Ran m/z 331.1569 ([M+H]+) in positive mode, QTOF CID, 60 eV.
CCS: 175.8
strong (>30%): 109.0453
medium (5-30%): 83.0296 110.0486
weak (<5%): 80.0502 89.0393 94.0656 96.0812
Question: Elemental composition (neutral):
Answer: C17H19FN4O2
Question: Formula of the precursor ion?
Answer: C17H20FN4O2+
Question: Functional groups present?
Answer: amide; secondary amine; benzene ring; pyrrolidine; aryl fluoride
Question: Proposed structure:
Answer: O=C(Cc1noc(C23CCC2CNC3)n1)NCc1ccccc1F
Question: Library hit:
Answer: rac-2-{5-[(1R,5R)-3-azabicyclo[3.2.0]heptan-1-yl]-1,2,4-oxadiazol-3-yl}-N-[(2-fluorophenyl)methyl]acetamide
